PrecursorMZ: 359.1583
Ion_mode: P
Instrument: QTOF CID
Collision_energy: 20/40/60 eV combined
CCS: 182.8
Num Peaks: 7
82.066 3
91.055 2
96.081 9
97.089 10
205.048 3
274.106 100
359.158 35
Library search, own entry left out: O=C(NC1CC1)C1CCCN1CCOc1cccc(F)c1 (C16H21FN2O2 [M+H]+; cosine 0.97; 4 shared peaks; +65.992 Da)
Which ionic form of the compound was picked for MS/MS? [M+H]+
Candidate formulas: C17H21F3N2O3 (+1.7 ppm), C23H22N2S (+1.8 ppm), C11H24ClFN6O4 (-6.0 ppm), C15H20F6N2O (+8.5 ppm), C15H29F2O3PS (-9.2 ppm); 75 CHNOPSFCl formulas within 10 ppm
Neutral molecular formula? C17H21F3N2O3
Structure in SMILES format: O=C(NC1CC1)C1CCCN1CCOc1ccc(OC(F)(F)F)cc1
